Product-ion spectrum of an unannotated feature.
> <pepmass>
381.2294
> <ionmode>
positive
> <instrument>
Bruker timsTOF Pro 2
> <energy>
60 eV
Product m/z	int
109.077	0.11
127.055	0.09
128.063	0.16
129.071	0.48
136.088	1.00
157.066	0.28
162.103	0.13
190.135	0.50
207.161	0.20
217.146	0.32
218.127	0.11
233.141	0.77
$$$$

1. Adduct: [M+H]+
2. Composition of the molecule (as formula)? C22H28N4O2
3. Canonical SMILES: CCc1cc(N2CCC(NC(=O)C3(O)CCc4ccccc4C3)CC2)ncn1
4. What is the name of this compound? N-[1-(6-ethylpyrimidin-4-yl)piperidin-4-yl]-2-hydroxy-1,2,3,4-tetrahydronaphthalene-2-carboxamide
